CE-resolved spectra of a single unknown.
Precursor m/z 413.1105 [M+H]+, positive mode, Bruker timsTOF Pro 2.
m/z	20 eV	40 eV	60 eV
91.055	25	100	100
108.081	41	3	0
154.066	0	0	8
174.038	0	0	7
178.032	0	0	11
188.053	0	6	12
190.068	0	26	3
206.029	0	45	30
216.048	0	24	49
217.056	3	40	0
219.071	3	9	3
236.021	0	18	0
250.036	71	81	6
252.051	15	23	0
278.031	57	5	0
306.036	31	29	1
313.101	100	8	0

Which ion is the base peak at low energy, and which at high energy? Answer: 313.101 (C17H17N2O2S+) and 91.055 (C7H7+), respectively.
1. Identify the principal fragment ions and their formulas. 313.101 C17H17N2O2S+, 306.036 C13H12N3O2S2+, 216.048 C12H10NOS+, 188.053 C11H10NS+, 178.032 C9H8NOS+, 108.081 C7H10N+, 91.055 C7H7+
2. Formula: C20H20N4O2S2
3. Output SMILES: Cc1nnsc1C(=O)Nc1sc2c(c1C(=O)NCc1ccccc1)CCCC2
